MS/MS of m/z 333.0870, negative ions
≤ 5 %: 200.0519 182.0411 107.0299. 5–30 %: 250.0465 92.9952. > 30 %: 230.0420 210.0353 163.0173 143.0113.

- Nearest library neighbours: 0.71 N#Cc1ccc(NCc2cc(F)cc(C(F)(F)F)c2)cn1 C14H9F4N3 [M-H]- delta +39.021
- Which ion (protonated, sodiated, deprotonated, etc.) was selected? [M-H]-
- Determine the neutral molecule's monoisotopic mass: 334.0941
- Possible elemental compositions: C14H14F4N2O3 (+0.7 ppm), C13H23N2O2PS2 (+1.3 ppm), C7H11F5N8O2 (+5.3 ppm), C15H24ClO2PS (+5.9 ppm), C14H14N4O6 (+8.8 ppm); 89 CHNOPSFCl formulas within 10 ppm
- Identify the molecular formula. C14H14F4N2O3
- What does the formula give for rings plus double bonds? 7
- Structure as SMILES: NC(=O)C1(O)CCCN(C(=O)c2cc(F)cc(C(F)(F)F)c2)C1
- Instrument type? Bruker timsTOF Pro 2
- Collision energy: 60 eV
- Collision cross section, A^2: 168.6
